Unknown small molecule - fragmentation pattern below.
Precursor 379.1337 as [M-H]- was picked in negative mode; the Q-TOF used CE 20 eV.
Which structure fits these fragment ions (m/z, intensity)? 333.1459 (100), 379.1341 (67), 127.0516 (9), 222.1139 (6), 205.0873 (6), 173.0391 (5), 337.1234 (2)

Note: [M-H]- assumed; M = 379.1337 + 1.0073 = 380.1410 Da.
Accurate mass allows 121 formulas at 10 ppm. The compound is C18H24N2O5S (+1.0 ppm, 8 rings plus double bonds).
Can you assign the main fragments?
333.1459 C17H21N2O5-, loss of CH2S
222.1139 C12H16NO3-, loss of C6H7NO2S
205.0873 C12H13O3-, loss of C6H10N2O2S
173.0391 C6H9N2O2S-, loss of C12H14O3
127.0516 C5H7N2O2-, loss of C13H16O3S
Fragment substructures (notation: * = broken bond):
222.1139 *NCC(Cc1ccc(OCC)cc1)C(=O)O
205.0873 *CC(Cc1ccc(OCC)cc1)C(=O)O
173.0391 *NC(=O)C1CSCN1C(C)=O
ID: CCOc1ccc(CC(CNC(=O)C2CSCN2C(C)=O)C(=O)O)cc1  FORMULA: C18H24N2O5S
